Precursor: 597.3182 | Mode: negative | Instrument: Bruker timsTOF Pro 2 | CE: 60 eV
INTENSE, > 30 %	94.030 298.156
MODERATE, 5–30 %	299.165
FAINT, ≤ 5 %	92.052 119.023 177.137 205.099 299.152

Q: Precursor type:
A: [2M-H]-
Q: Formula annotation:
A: C17H21N3O2
Q: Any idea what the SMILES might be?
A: c1ccccc1NC(CNC(=O)c1ccc(O)nc1)C(C)C
